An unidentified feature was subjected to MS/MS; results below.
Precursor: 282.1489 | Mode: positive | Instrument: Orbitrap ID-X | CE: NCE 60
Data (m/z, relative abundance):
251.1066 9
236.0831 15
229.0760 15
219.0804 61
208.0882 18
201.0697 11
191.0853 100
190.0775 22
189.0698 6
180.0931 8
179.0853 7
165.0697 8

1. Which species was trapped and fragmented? [M+H]+
2. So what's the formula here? C18H19NO2
3. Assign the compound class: Alkaloids and derivatives / Aporphines
4. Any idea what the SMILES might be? COc1cc2c3c(c1O)-c1ccccc1CC3N(C)CC2
5. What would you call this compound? (-)-Lirinidine
6. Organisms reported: Liriodendron tulipifera, Annona purpurea, Nelumbo nucifera, Annona squamosa
